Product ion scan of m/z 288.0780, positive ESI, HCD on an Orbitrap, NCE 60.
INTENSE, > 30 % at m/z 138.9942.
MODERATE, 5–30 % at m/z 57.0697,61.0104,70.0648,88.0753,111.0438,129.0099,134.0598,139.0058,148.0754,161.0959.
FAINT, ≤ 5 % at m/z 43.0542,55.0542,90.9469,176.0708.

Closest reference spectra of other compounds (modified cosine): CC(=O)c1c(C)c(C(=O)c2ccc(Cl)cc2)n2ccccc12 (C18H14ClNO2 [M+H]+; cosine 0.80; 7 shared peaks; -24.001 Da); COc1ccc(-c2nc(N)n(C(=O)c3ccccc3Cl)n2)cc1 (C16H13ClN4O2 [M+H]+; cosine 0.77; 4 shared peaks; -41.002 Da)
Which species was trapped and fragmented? [M+H]+
Which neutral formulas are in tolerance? C6H12ClF2N7O2 (-0.6 ppm), C16H14ClNO2 (-2.0 ppm), C9H19ClFN3S2 (+5.0 ppm); 21 CHNOPSFCl formulas within 5 ppm
State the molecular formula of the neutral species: C16H14ClNO2
Can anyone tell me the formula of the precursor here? C16H15ClNO2+
Determine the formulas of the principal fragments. 148.0754 C9H10NO+; 138.9942 C7H4ClO+; 134.0598 C8H8NO+
